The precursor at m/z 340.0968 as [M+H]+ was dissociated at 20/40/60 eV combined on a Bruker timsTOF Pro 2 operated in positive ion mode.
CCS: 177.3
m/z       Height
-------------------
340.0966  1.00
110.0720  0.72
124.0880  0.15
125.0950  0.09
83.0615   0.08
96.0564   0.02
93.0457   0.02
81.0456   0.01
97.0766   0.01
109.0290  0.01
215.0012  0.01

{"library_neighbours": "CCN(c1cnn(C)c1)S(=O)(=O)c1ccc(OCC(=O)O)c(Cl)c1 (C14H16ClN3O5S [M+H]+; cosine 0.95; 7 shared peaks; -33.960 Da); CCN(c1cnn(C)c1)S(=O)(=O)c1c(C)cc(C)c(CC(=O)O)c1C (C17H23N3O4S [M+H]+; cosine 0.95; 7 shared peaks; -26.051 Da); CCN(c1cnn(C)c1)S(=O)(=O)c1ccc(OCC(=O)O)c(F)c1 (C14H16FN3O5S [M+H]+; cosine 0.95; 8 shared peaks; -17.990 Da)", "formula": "C14H17N3O5S", "fragments": "124.0880 C6H10N3+, 110.0720 C5H8N3+, 83.0615 C4H7N2+", "rdbe": "8", "smiles": "CCN(c1cnn(C)c1)S(=O)(=O)c1ccc(OCC(=O)O)cc1"}
